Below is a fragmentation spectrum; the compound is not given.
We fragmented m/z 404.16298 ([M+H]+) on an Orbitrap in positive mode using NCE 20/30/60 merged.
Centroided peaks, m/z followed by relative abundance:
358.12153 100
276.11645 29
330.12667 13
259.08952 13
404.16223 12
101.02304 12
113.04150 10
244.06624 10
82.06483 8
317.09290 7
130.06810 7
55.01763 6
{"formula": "C20H25N3O4S", "smiles": "CCOC(=O)CCC(=O)N1CCC(c2nnc(-c3ccccc3OC)s2)CC1"}
